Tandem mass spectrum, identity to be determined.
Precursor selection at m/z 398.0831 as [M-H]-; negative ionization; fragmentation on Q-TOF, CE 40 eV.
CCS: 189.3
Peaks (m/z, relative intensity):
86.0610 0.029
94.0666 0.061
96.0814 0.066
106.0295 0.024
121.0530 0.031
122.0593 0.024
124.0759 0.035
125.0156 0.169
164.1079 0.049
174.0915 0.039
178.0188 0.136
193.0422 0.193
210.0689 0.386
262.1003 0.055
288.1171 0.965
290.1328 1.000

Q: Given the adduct [M-H]-, what is the neutral mass? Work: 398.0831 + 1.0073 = 399.0904 Da.
Against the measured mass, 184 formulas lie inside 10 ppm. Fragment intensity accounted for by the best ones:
C20H19ClN3O2P +0.1 ppm, 100%
C21H19Cl2N3O -0.4 ppm, 100%
C17H22NO6PS -0.4 ppm, 100%
C18H22ClNO5S -0.9 ppm, 100%
Fragment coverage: C18H22ClNO5S equals C21H19Cl2N3O. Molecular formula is C18H22ClNO5S (-0.9 ppm, RDBE 8).
Assigned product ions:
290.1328 C17H21ClNO-, loss of CO4S
288.1171 C17H19ClNO-, loss of CH2O4S
210.0689 C11H13ClNO-, loss of C7H8O4S
193.0422 C11H10ClO-, loss of C7H11NO4S
178.0188 C5H8NO4S-, loss of C13H13ClO
125.0156 C7H6Cl-, loss of C11H15NO5S
96.0814 C6H10N-, loss of C12H11ClO5S
Rough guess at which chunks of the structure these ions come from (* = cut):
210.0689 *N(*)C(=O)C(C)(C)Cc1cccc(Cl)c1
193.0422 *C(=O)C(C)(C)Cc1cccc(Cl)c1
125.0156 *Cc1cccc(Cl)c1
Spectrum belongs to 2-[3-(3-chlorophenyl)-2,2-dimethylpropanoyl]-5,5-dioxo-5lambda6-thia-2-azaspiro[3.4]octane-8-carboxylic acid (C18H22ClNO5S); structure given as CC(C)(Cc1cccc(Cl)c1)C(=O)N1CC2(C1)C(C(=O)O)CCS2(=O)=O.
